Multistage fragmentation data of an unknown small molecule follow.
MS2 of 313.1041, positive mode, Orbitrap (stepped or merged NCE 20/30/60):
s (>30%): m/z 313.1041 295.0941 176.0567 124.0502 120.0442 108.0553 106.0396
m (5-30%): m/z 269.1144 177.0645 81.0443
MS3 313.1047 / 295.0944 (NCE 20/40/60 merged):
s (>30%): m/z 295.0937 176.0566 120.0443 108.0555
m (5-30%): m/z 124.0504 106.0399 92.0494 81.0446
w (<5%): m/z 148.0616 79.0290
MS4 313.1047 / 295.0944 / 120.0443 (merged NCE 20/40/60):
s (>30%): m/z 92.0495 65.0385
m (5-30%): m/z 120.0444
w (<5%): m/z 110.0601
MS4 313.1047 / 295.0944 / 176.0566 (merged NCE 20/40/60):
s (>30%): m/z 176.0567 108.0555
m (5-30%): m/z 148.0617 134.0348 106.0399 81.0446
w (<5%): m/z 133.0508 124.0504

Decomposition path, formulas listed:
C14H13N6O3+, minus H2O gives C14H11N6O2+, minus C7H5N5O gives C7H6NO+
C14H13N6O3+, minus H2O gives C14H11N6O2+, minus C7H5NO gives C7H6N5O+
Adduct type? [M+H]+
What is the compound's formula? C14H12N6O3
In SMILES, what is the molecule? Nc1nc(=O)c2nc(CNc3ccc(C(=O)O)cc3)cnc2[nH]1
